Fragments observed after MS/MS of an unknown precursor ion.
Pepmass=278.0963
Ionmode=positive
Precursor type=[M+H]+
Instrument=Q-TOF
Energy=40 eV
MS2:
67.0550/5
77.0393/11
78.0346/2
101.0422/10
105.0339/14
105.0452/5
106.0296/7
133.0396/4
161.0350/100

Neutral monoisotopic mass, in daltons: 277.0885. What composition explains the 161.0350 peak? C8H5N2O2+. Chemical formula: C13H15N3O2S. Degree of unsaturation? 8. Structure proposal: O=C(NC1CCSCC1)c1cc(-c2ccco2)[nH]n1.
